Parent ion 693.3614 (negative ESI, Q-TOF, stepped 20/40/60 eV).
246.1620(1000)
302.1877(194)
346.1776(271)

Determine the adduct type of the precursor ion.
[2M-H]-
What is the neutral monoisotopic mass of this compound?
347.1845
Which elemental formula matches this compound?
C18H25N3O4
What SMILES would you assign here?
CC(C(=O)O)C(=O)Nc1cccc(NC(=O)CN2CCCCCC2)c1
Which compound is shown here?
2-({3-[2-(azepan-1-yl)acetamido]phenyl}carbamoyl)-2-methylacetic acid
